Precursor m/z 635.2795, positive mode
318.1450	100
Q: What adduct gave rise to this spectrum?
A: [2M+H]+
Q: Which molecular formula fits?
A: C16H19N3O4
Q: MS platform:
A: Bruker timsTOF Pro 2
Q: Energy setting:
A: 20 eV
Q: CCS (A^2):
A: 235.4
